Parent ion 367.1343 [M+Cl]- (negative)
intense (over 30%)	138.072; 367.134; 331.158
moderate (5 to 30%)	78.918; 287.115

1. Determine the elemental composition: C17H21FN4O2
2. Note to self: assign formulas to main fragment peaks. 331.158 C17H20FN4O2-, 138.072 C8H9FN-
3. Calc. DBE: 9
4. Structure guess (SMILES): O=C(Nc1ccc(CC)c(F)c1)Nc1cnn(CC2CCCO2)c1
5. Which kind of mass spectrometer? Orbitrap ID-X
6. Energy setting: stepped or merged NCE 15/20/60
